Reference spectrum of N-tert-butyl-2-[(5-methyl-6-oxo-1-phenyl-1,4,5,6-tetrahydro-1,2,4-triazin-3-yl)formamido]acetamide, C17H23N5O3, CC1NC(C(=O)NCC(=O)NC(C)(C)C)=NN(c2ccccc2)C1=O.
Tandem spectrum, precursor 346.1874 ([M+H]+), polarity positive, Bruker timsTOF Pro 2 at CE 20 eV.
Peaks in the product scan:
74.0968 2 C4H12N+
126.0670 10 C5H8N3O+
131.0870 3
154.0614 4 C6H8N3O2+
245.1035 100 C12H13N4O2+
273.0984 44 C13H13N4O3+
290.1250 74 C13H16N5O3+
346.1879 9 C17H24N5O3+
CCS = 189.4
